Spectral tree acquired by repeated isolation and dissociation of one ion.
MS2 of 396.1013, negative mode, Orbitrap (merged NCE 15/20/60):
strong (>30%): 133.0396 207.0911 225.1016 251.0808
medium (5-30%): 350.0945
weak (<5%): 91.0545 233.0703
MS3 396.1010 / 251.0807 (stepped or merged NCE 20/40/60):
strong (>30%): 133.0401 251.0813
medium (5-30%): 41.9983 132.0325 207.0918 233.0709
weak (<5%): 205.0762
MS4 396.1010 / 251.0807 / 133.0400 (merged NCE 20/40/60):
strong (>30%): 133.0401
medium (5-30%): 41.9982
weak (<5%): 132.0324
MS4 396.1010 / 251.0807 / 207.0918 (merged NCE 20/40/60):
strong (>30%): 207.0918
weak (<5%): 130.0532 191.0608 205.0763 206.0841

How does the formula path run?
C20H18N3O4S-, minus C5H7NO2S gives C15H11N2O2-, minus C8H6O gives C7H5N2O-
C20H18N3O4S-, minus C5H7NO2S gives C15H11N2O2-, minus CO2 gives C14H11N2-
Name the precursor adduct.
[M+HCOO]-
Determine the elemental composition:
C19H17N3O2S
Tentative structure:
Cc1ccccc1C(=O)Nc1ccccc1NC(=O)Nc1cccs1
